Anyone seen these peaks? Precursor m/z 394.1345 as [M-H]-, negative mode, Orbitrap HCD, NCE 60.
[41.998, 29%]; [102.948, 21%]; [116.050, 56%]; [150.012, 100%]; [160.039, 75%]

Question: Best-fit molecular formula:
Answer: C20H21N5O2S
Question: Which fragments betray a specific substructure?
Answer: 41.998 = cyanate
Question: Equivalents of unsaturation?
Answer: 13
Question: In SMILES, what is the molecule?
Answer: O=C(CNC(=O)c1ccccc1)NC1CCN(c2nc3cccnc3s2)CC1
